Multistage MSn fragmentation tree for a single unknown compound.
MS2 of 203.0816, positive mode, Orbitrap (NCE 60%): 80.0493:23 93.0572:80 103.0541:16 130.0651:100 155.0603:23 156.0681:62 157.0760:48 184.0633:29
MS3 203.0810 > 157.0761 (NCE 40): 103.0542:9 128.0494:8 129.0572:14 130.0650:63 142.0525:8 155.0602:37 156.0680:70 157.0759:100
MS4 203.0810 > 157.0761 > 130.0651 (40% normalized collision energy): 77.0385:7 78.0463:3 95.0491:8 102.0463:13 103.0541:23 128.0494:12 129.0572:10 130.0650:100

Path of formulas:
C11H11N2O2+ -(CH2O2)-> C10H9N2+ -(CHN)-> C9H8N+
{"adduct": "[M+H]+", "formula": "C11H10N2O2", "smiles": "O=C(O)c1cccn1Cc1ccncc1"}
